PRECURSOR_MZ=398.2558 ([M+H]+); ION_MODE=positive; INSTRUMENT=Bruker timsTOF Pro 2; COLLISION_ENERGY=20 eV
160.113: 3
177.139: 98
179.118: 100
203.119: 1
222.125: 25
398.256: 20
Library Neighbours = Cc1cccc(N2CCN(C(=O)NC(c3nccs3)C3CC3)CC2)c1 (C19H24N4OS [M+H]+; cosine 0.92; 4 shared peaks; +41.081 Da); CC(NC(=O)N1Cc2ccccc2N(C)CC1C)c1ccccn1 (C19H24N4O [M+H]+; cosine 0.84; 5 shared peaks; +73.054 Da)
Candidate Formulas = C13H33FN9O2P (+1.6 ppm), C22H31N5O2 (+1.9 ppm), C22H39NOS2 (+3.1 ppm), C19H35ClF3N3 (+3.4 ppm); 35 CHNOPSFCl formulas within 10 ppm
Formula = C22H31N5O2
Smiles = COCCn1cc2c(n1)C(NC(=O)N1Cc3ccccc3N(C)CC1C)CCC2
